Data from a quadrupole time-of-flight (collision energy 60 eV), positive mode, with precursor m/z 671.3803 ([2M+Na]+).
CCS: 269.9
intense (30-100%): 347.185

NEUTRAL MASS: 324.1950
FORMULA: C19H24N4O
